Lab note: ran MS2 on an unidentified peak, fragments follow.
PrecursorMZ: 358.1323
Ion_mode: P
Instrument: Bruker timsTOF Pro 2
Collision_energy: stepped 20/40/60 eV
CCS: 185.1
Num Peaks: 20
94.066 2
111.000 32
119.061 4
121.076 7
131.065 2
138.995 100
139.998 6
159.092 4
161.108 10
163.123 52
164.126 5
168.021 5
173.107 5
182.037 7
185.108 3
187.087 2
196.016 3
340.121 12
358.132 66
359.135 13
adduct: [M+H]+
formula: C19H20ClN3O2
smiles: O=C(CNC(=O)c1cccc(Cl)c1)Nc1ccccc1N1CCCC1
